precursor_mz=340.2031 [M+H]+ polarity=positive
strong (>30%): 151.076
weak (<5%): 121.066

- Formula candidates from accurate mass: C12H27ClFN7O (+2.5 ppm), C20H25N3O2 (+3.4 ppm), C12H29N5O4S (+5.3 ppm), C13H22FN9O (+7.9 ppm); 28 CHNOPSFCl formulas within 10 ppm
- Elemental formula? C20H25N3O2
- State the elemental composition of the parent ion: C20H26N3O2+
- Telltale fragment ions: 121.066 = methoxybenzyl
- Which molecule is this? [1-(1H-1,3-benzodiazol-2-yl)-2-methylpropyl][(2,4-dimethoxyphenyl)methyl]amine
- Which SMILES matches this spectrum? COc1ccc(CNC(c2nc3ccccc3[nH]2)C(C)C)c(OC)c1
- Which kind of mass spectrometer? Bruker timsTOF Pro 2
- Which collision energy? 20 eV
- CCS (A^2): 180.8
